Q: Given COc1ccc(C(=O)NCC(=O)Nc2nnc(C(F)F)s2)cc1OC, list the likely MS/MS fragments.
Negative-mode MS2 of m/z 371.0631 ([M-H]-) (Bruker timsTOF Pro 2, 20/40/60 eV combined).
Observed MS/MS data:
149.9942 100 C3H2F2N3S-
371.0631 74 C14H13F2N4O4S-
205.0378 13
129.9880 9 C3HFN3S-
220.0610 8
190.0146 7
150.0323 6
122.0376 5
178.0507 3
262.0831 3
Collision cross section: 184.0
